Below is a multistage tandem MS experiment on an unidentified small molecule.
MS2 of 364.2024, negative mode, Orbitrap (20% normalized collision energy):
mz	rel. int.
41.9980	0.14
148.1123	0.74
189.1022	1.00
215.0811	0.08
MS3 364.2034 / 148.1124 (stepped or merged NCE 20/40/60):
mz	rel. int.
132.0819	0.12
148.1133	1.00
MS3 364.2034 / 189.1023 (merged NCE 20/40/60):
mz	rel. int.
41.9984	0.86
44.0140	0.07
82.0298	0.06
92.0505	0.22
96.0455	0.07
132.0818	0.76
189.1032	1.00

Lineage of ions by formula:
C22H26N3O2-, minus C12H12N2O2 gives C10H14N-
C22H26N3O2-, minus C11H13NO gives C11H13N2O-
1. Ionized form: [M-H]-
2. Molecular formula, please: C22H27N3O2
3. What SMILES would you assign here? CC(C)(C)c1ccc(NC(=O)NCC2CC(=O)N(c3ccccc3)C2)cc1
